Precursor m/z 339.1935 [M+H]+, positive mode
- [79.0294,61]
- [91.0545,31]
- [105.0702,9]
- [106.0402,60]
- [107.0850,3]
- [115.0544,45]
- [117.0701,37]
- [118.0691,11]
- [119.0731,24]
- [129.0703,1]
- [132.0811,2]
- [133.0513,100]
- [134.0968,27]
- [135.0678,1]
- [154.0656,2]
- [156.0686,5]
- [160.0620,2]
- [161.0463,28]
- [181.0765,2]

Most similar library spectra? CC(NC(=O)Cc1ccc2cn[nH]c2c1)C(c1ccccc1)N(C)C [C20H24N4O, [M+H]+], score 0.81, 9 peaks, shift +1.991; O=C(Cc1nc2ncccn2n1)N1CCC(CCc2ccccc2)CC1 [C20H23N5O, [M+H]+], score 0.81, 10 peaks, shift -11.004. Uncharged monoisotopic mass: 338.1855. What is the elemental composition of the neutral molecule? C18H22N6O. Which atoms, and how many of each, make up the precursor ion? C18H23N6O+. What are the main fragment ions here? 161.0463 C7H5N4O+, 134.0968 C9H12N+, 133.0513 C6H5N4+, 117.0701 C9H9+, 115.0544 C9H7+, 105.0702 C8H9+, 91.0545 C7H7+. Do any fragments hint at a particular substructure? 91.0545 = benzyl/tropylium. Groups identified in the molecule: amide, tertiary amine, benzene ring, pyrimidine. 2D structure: Cc1ccc(C(CNC(=O)Cc2nc3ncccn3n2)N(C)C)cc1. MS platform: Bruker timsTOF Pro 2. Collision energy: 60 eV. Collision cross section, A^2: 179.4.
